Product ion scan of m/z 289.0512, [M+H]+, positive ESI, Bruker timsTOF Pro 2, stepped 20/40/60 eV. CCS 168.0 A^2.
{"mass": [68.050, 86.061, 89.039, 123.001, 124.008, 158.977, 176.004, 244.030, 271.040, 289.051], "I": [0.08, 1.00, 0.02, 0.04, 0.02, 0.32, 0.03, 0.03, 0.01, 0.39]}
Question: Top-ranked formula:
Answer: C12H14Cl2N2O2
Question: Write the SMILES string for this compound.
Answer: O=C(NCc1ccc(Cl)cc1Cl)C1CC(O)CN1
